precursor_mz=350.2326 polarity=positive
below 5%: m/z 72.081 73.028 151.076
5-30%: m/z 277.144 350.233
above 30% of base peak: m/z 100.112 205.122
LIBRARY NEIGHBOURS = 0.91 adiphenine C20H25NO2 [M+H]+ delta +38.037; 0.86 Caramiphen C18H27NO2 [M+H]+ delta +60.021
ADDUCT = [M+H]+
CANDIDATE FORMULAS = C20H31NO4 (0.0 ppm), C18H33F2NOS (+0.7 ppm), C15H32ClN5O2 (+2.5 ppm), C21H32FNS (+3.9 ppm); 10 CHNOPSFCl formulas within 5 ppm
FORMULA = C20H31NO4
PRECURSOR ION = C20H32NO4+
FRAGMENTS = 277.144 C16H21O4+; 205.122 C13H17O2+; 100.112 C6H14N+
SMILES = CCN(CC)CCOC(=O)C1(c2ccc(OC)c(OC)c2)CCCC1
NAME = 2-(diethylamino)ethyl 1-(3,4-dimethoxyphenyl)cyclopentanecarboxylate
INSTRUMENT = Orbitrap ID-X
COLLISION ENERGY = NCE 30%
